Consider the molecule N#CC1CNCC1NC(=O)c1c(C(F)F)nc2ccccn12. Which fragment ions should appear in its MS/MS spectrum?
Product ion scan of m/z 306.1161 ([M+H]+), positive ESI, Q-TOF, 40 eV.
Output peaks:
149.052/100 | 169.058/85 | 172.052/25 | 182.067/13 | 185.083/14
186.068/18 | 195.039/98 | 223.062/12 | 237.077/11 | 253.091/38
263.075/23 | 306.117/17
